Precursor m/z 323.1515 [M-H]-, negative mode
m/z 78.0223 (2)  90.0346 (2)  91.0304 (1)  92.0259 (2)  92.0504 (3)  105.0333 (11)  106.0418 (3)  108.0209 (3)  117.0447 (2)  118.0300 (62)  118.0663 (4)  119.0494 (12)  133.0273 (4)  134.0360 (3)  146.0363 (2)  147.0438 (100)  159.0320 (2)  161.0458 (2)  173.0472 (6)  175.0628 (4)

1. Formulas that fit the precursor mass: C18H20N4O2 (+0.5 ppm), C15H21FN4O3 (-3.1 ppm), C13H20F4N4O (+4.5 ppm); 33 CHNOPSFCl formulas within 10 ppm
2. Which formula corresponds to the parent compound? C18H20N4O2
3. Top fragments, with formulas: 175.0628 C8H7N4O-, 173.0472 C8H5N4O-, 119.0494 C8H7O-, 118.0663 C8H8N-, 105.0333 C7H5O-
4. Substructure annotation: tertiary amine; benzene ring; pyrazole; pyrimidine
5. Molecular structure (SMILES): O=c1cc(CN2CCCOC(c3ccccc3)C2)[nH]c2ccnn12
6. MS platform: Bruker timsTOF Pro 2
7. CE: 60 eV
8. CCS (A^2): 180.4
